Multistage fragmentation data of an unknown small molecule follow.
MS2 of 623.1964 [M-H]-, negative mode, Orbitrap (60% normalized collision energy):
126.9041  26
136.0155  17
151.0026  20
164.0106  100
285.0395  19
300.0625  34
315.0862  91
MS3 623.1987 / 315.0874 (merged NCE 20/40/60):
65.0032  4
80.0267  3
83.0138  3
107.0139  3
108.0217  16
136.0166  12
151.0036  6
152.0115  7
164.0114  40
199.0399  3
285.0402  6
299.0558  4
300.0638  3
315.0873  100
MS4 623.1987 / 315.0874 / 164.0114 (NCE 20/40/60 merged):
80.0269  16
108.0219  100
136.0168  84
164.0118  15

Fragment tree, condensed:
C29H35O15-, minus C12H20O9 gives C17H15O6-, minus C9H11O2 gives C8H4O4-
Elemental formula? C29H36O15
Likely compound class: Phenylpropanoids and polyketides / Flavonoids
Putative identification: Methyl hesperidin
In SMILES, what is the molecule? COc1ccc(C2CC(=O)c3c(O)cc(OC4OC(COC5OC(C)C(O)C(O)C5O)C(O)C(O)C4O)cc3O2)cc1OC
